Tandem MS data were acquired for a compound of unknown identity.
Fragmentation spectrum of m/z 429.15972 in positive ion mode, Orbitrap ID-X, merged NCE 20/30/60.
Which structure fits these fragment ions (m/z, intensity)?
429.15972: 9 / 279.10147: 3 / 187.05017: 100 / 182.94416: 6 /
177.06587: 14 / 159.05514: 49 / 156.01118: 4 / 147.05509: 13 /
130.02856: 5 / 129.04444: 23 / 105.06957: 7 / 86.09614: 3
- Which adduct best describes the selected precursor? [M+H]+
- Neutral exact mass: 428.1518
- Formula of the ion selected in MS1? C21H25N4O4S+
- Peak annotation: 187.05017 C10H7N2O2+, 159.05514 C9H7N2O+, 156.01118 C6H6NO2S+, 147.05509 C8H7N2O+, 130.02856 C8H4NO+, 129.04444 C8H5N2+
- Give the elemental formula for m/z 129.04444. C8H5N2+
- Interpret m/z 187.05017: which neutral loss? C11H18N2O2S
- Neutral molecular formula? C21H24N4O4S
- rdbe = 12
- Groups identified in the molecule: amide, sulfonamide, benzene ring, pyrimidine
- Exam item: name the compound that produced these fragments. N-{4-[butyl(methyl)sulfamoyl]phenyl}-2-(4-oxoquinazolin-3(4H)-yl)acetamide
- Proposed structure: n1cn(CC(=O)Nc2ccc(S(=O)(=O)N(C)CCCC)cc2)c(=O)c2ccccc12
